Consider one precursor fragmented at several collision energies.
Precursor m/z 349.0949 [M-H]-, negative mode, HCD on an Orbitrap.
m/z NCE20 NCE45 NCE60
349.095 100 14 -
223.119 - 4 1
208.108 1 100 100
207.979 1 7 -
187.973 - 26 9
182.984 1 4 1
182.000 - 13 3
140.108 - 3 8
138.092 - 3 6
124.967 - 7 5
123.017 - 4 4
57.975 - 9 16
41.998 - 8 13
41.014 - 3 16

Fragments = 187.973 C5F2N3OS-, 182.000 C4H3F3N3S-, 41.998 CNO-, 41.014 CHN2-
Formula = C13H17F3N4O2S
Smiles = O=C(Nc1nnc(CC(F)(F)F)s1)N1CCCC1C1CCCO1
